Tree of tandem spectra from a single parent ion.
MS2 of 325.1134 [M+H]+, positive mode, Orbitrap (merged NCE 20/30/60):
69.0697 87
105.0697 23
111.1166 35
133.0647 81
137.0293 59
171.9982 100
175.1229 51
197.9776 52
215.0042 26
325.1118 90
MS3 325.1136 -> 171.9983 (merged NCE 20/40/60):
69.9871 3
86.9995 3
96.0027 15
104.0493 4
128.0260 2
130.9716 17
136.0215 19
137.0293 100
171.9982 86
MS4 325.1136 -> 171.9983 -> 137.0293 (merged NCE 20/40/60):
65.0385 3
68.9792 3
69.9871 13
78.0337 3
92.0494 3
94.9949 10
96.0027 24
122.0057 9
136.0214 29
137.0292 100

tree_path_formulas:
C16H22ClN2OS+ -(C9H15NO)-> C7H7ClNS+ -(Cl)-> C7H7NS+
Question: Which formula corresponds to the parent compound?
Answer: C16H21ClN2OS
Question: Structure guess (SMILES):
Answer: c1(Cl)cc2c(cc(C(=O)NC3CCCC(C)C3C)n2C)s1
Question: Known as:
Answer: 2-chloro-N-(2,3-dimethylcyclohexyl)-4-methyl-4H-thieno[3,2-b]pyrrole-5-carboxamide
